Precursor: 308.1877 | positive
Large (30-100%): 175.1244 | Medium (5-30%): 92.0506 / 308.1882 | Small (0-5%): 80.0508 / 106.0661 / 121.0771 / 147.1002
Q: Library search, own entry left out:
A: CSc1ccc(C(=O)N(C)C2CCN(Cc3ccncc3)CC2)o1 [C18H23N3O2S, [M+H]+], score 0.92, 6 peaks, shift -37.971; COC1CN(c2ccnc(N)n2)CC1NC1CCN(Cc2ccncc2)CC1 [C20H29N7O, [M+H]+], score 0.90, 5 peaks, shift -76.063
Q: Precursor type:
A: [M+H]+
Q: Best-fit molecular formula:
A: C18H21N5
Q: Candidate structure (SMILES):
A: CN(c1ccc(C#N)cn1)C1CCN(Cc2ccncc2)CC1
Q: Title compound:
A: 6-[methyl({1-[(pyridin-4-yl)methyl]piperidin-4-yl})amino]pyridine-3-carbonitrile
Q: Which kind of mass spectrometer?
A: Bruker timsTOF Pro 2
Q: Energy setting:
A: stepped 20/40/60 eV
Q: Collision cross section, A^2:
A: 175.8
